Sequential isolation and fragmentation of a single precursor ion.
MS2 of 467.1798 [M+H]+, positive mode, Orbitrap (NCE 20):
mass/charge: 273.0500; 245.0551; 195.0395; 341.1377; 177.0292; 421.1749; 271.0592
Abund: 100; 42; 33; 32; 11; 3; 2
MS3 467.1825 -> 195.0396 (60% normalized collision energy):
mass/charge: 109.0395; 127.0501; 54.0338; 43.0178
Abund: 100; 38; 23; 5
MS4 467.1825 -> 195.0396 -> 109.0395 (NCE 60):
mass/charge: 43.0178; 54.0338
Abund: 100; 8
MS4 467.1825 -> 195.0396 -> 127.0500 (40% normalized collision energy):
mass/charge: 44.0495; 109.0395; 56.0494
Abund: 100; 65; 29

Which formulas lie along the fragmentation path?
C25H27N2O7+ -(C17H20O3)-> C8H7N2O4+ -(C3H2O3)-> C5H5N2O+
C25H27N2O7+ -(C17H20O3)-> C8H7N2O4+ -(C3O2)-> C5H7N2O2+
Which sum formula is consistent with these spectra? C25H26N2O7. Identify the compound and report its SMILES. COc1cc(C2C(C(=O)c3ccco3)=C(O)C(=O)N2c2cc(C)on2)ccc1OCCC(C)C.
